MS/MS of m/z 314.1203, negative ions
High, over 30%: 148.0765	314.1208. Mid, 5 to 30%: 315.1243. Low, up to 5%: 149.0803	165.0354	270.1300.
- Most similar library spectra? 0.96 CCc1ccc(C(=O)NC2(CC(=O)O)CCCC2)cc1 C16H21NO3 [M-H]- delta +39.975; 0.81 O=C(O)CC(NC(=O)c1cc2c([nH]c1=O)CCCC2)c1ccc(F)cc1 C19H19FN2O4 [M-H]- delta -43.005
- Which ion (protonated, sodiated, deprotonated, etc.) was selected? [M-H]-
- Neutral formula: C18H18FNO3
- Library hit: 3-[(2-ethylphenyl)formamido]-3-(4-fluorophenyl)propanoic acid
- Elucidated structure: CCc1ccccc1C(=O)NC(CC(=O)O)c1ccc(F)cc1
- Which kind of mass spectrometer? Bruker timsTOF Pro 2
- Which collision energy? 20 eV
- Collision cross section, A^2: 177.9
